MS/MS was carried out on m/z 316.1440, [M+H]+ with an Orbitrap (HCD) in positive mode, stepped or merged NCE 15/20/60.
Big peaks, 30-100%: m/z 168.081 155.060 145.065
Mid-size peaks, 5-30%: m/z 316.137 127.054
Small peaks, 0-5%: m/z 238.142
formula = C20H17N3O
groups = nitrile; benzene ring; pyridine
smiles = CC(=Nn1c(C)cc(C)c(C#N)c1=O)c1ccc2ccccc2c1
